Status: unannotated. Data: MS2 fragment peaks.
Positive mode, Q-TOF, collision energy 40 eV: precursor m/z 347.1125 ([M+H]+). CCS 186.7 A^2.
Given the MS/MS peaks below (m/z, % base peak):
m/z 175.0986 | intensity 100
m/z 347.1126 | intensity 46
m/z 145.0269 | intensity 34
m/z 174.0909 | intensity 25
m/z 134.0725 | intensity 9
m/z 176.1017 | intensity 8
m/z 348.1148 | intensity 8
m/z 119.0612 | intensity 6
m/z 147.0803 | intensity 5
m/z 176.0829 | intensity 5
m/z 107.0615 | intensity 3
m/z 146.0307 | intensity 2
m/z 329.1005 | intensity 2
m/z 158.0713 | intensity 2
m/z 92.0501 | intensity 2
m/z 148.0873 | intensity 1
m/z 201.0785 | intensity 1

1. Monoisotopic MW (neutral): 346.1041
2. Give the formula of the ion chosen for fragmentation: C17H14F3N4O+
3. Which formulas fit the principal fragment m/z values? 145.0269 C7H4F3+
4. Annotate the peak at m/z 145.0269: C7H4F3+
5. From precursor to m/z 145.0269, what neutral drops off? C10H10N4O
6. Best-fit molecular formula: C17H13F3N4O
7. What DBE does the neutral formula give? 12
8. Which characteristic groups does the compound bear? amide; benzene ring; aryl fluoride
9. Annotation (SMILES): Cc1nc(-c2cccc(NC(=O)Cc3cc(F)c(F)cc3F)c2)n[nH]1
